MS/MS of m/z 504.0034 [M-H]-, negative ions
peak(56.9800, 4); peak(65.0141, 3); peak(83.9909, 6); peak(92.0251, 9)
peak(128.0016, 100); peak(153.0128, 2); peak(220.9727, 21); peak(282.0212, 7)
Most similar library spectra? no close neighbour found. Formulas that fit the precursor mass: C17H11N7O8S2 (-0.7 ppm), C17H12Cl2F3N7O2S (+0.9 ppm), C27H9FN3O3PS (+4.1 ppm), C22H14ClFNO8P (-4.5 ppm); 260 CHNOPSFCl formulas within 5 ppm. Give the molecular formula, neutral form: C17H12Cl2F3N7O2S. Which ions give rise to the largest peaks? 128.0016 C4H3ClN3-, 92.0251 C4H2N3-, 83.9909 C3H2NS-. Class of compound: Diazines / Pyrimidines and pyrimidine derivatives. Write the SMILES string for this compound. CC(NC(=O)c1ncnc(N)c1Cl)c1ncc(C(=O)Nc2cc(C(F)(F)F)c(Cl)cn2)s1. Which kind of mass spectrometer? Orbitrap ID-X. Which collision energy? NCE 45%.
